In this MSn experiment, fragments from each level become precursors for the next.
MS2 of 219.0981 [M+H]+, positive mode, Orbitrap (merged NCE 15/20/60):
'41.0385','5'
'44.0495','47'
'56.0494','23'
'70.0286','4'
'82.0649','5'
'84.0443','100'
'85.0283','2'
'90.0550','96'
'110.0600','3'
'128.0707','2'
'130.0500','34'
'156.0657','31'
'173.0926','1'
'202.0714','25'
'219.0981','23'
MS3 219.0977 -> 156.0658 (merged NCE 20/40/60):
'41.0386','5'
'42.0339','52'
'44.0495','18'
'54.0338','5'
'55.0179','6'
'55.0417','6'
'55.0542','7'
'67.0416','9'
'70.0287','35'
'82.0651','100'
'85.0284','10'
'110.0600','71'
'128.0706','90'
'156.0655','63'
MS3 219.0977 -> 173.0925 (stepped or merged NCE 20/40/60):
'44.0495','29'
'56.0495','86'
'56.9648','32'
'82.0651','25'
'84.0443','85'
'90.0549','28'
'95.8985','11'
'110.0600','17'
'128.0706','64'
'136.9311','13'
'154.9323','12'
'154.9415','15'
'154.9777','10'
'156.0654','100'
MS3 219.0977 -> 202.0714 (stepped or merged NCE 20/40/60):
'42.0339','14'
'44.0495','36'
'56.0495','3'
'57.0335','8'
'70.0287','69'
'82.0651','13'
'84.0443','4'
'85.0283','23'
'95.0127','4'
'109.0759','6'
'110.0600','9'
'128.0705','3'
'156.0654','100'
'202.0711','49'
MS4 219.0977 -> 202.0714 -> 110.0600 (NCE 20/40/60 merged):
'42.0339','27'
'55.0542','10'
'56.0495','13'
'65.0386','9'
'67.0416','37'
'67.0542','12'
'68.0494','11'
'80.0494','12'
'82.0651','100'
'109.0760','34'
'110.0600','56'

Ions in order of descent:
C8H15N2O5+ -(CH5NO2)-> C7H10NO3+
C8H15N2O5+ -(CH2O2)-> C7H13N2O3+
C8H15N2O5+ -(H3N)-> C8H12NO5+ -(C2H4O4)-> C6H8NO+
Q: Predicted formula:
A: C8H14N2O5
Q: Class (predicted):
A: Carboxylic acids and derivatives / Amino acids, peptides, and analogues
Q: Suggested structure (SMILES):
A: CC(NC(=O)CCC(N)C(=O)O)C(=O)O
Q: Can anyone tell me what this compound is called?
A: Gamma-Glutamylalanine
